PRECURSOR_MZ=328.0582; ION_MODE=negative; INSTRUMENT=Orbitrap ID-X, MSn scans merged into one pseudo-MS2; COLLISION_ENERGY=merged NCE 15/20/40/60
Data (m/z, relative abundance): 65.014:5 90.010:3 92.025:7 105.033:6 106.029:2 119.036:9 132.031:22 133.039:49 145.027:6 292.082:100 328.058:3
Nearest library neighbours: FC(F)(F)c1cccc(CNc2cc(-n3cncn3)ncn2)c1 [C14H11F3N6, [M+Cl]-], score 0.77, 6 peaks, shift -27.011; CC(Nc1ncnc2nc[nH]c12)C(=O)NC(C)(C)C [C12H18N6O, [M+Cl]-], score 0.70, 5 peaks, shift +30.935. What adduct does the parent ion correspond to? [M+Cl]-. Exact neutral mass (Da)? 293.0888. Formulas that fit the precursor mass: C13H10F3N5 (-0.1 ppm), C7H18ClF2N5OS (-0.2 ppm), C15H16FNO2S (+0.8 ppm), C8H16FN7S2 (-1.6 ppm), C10H19F4NS2 (-2.4 ppm); 15 CHNOPSFCl formulas within 5 ppm. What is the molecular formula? C13H10F3N5. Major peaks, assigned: 292.082 C13H9F3N5-; 133.039 C5H3N5-; 132.031 C5H2N5-. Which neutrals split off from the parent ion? ClH (hydrogen chloride) to 292.082. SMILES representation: c12cn[nH]c1ncnc2NCc1cccc(C(F)(F)F)c1.
